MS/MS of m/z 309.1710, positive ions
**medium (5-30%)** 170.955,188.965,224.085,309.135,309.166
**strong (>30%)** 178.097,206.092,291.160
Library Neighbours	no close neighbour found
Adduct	[M+H]+
Neutral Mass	308.1637
Formula	C18H20N4O
Fragments	291.160 C18H19N4+
Name	N-(3,5-DIMETHYLPHENYL)-7-(PROPAN-2-YL)PYRAZOLO[1,5-A]PYRIMIDINE-5-CARBOXAMIDE
Smiles	Cc1cc(C)cc(NC(=O)c2cc(C(C)C)n3nccc3n2)c1
Instrument	Orbitrap ID-X
Collision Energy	NCE 30
